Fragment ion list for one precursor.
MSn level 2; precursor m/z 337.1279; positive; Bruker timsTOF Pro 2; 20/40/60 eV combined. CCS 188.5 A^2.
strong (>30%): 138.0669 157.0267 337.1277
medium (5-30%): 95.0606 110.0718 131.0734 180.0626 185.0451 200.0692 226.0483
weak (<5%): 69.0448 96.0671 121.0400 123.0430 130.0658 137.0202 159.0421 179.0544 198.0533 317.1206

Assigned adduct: [M+H]+. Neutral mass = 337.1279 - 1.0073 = 336.1206 Da.
Accurate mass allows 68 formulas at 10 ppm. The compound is C16H15F3N4O (+2.5 ppm, 10 rings plus double bonds).
Peak-by-peak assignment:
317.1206 C16H15F2N4O+, loss of hydrogen fluoride (FH)
226.0483 C11H7F3NO+, loss of C5H9N3
200.0692 C10H9F3N+, loss of C6H7N3O
198.0533 C10H7F3N+, loss of C6H9N3O
138.0669 C6H8N3O+, loss of C10H8F3N
110.0718 C5H8N3+, loss of C11H8F3NO
95.0606 C5H7N2+, loss of C11H9F3N2O
Our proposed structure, Cc1n[nH]c(C)c1NC(=O)c1cc2cc(C(F)(F)F)ccc2n1C, matches the formula C16H15F3N4O.
